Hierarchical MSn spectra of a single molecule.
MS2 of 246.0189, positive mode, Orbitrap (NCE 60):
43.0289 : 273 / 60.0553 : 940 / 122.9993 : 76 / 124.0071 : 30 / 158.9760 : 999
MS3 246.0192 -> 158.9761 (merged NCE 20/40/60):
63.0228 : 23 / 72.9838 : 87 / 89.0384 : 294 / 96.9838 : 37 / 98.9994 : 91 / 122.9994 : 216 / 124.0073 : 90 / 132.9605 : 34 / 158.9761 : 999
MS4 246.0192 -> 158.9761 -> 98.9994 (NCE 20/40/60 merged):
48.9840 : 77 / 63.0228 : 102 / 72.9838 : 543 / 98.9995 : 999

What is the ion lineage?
C9H10Cl2N3O+ -(C2H5N3O)-> C7H5Cl2+ -(C2HCl)-> C5H4Cl+
adduct: [M+H]+
formula: C9H9Cl2N3O
class: Benzenoids > Benzene and substituted derivatives > Halobenzenes
name: guanfacine
smiles: NC(N)=NC(=O)Cc1c(Cl)cccc1Cl
